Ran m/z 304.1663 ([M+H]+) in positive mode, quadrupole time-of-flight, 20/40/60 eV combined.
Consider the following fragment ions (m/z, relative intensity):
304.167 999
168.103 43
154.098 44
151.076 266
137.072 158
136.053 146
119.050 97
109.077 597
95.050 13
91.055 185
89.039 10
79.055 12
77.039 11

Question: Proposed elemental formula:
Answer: C16H21N3O3
Question: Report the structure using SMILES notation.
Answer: COc1cc(CCNC(=O)Cc2c(C)n[nH]c2C)ccc1O
